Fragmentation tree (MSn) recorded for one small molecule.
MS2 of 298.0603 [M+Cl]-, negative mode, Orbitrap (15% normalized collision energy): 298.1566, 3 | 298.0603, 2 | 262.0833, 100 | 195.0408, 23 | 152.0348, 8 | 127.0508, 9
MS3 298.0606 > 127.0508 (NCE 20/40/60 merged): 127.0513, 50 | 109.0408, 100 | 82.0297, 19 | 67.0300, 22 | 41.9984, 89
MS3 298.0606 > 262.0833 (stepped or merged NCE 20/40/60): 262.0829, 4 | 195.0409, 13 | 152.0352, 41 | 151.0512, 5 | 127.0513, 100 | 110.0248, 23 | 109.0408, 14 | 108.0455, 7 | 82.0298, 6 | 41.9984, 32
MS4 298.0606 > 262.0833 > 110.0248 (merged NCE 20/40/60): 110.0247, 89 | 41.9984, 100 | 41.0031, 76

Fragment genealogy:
C12H13ClN3O4- -(C7H6ClNO2)-> C5H7N2O2-
C12H13ClN3O4- -(ClH)-> C12H12N3O4- -(C7H8N2O2)-> C5H4NO2-
What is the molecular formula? C12H13N3O4. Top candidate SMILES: O=C1CCC(NC(=O)c2conc2C2CC2)C(=O)N1.
